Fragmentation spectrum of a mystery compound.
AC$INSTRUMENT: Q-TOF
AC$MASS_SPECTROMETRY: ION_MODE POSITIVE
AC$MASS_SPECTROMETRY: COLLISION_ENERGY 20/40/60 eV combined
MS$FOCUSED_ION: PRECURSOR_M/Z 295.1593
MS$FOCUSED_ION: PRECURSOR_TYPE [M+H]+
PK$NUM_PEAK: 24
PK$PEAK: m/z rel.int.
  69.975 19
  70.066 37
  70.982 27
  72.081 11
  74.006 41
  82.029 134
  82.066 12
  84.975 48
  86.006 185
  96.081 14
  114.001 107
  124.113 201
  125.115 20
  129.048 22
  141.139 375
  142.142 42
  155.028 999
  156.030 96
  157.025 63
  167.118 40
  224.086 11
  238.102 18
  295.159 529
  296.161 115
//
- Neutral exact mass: 294.1514
- Which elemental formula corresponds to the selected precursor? C14H23N4OS+
- For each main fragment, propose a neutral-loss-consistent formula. 167.118 C9H15N2O+; 155.028 C6H7N2OS+; 141.139 C8H17N2+; 124.113 C8H14N+; 82.029 C4H4NO+; 70.066 C4H8N+
- Composition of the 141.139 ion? C8H17N2+
- The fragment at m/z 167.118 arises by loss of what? C5H8N2S
- Best-fit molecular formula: C14H22N4OS
- In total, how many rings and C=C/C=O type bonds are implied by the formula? 6
- Which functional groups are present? amide, tertiary amine, aniline nitrogen, piperidine
- SMILES: CNc1snc(C)c1C(=O)NC1CCN(C2CC2)CC1
